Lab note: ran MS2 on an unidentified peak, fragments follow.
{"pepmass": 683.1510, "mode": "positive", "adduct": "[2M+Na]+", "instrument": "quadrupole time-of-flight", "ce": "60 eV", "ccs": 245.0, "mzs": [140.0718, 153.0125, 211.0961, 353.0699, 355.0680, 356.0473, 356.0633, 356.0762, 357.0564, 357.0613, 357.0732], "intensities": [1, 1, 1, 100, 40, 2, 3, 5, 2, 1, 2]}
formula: C14H19ClN2O3S
smiles: Cc1ccc(C(=O)NCC2CCN(S(C)(=O)=O)C2)cc1Cl
